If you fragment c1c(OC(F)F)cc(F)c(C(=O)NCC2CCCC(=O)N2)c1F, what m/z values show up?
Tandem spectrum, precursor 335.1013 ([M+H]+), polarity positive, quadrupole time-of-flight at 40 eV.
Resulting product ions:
69.071/0.028
70.066/0.022
84.082/0.025
95.049/0.033
112.076/0.052
157.010/0.773
207.007/1.000
224.033/0.028
260.057/0.041
289.096/0.038
317.091/0.128
